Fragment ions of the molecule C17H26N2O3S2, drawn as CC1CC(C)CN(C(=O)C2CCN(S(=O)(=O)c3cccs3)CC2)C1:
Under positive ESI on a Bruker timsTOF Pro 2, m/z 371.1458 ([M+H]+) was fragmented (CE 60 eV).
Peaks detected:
m/z | rel_int | Annotation
70.065 | 5 | C4H8N+
82.065 | 24 | C5H8N+
82.995 | 13 | C4H3S+
97.102 | 5 | C7H13+
98.060 | 3 | C5H8NO+
98.990 | 33 | 
112.112 | 17 | C7H14N+
114.128 | 42 | C7H16N+
146.957 | 100 | C4H3O2S2+
148.953 | 9 | 
166.123 | 5 | C10H16NO+
168.139 | 35 | C10H18NO+
Ion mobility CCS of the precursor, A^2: 185.3
